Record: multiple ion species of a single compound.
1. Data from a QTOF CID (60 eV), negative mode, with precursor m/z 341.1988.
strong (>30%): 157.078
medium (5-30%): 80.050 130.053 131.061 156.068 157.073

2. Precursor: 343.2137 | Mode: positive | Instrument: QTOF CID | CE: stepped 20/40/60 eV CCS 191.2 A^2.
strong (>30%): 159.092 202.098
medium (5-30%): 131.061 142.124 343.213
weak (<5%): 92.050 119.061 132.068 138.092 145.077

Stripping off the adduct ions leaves 342.2061 from 341.1988 as [M-H]-; 342.2064 from 343.2137 as [M+H]+.
FORMULA	C19H26N4O2
FRAGMENTS	from the [M+H]+ precursor, 202.098 C11H12N3O+, 159.092 C10H11N2+, 142.124 C8H16NO+, 131.061 C8H7N2+
SMILES	O=C(NCCCc1nc2ccccc2[nH]1)N1CCC2(CCOCC2)C1
